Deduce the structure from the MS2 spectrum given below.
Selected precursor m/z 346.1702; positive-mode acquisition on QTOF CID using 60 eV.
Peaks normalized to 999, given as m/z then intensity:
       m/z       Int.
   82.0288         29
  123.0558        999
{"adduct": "[M+H]+", "fragments": "123.0558 C6H7N2O+", "formula": "C17H23N5OS", "rdbe": "9", "smiles": "Cc1nn(C)cc1C(=O)N(Cc1nccs1)C1CC12CCNCC2"}
